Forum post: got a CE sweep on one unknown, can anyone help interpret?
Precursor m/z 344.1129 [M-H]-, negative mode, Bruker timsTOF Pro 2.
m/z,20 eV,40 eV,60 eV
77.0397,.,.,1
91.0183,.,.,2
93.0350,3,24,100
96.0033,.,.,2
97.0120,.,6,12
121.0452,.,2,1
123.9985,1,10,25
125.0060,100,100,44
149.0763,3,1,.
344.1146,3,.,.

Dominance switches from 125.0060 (C6H5OS-) to 93.0350 (C6H5O-) across the collision energy range.
Fragments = 125.0060 C6H5OS-, 123.9985 C6H4OS-, 97.0120 C5H5S-, 93.0350 C6H5O-
Formula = C19H20FNO2S
Smiles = O=C(NCCS(=O)c1ccccc1)C1(c2cccc(F)c2)CCC1
Name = N-[2-(benzenesulfinyl)ethyl]-1-(3-fluorophenyl)cyclobutane-1-carboxamide
